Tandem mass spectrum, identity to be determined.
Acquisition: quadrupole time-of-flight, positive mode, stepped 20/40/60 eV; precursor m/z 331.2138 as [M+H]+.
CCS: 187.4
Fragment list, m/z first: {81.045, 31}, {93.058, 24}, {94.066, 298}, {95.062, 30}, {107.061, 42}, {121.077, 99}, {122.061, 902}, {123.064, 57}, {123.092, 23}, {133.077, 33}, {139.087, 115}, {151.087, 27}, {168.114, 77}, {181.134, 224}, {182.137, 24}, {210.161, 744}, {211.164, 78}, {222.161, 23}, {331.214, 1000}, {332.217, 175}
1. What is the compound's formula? C18H26N4O2
2. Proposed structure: Cc1ccc(O)c(CN2CC(CO)C(c3cnn(C(C)C)c3)C2)n1
3. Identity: 2-{[(3S,4R)-3-(hydroxymethyl)-4-[1-(propan-2-yl)-1H-pyrazol-4-yl]pyrrolidin-1-yl]methyl}-6-methylpyridin-3-ol
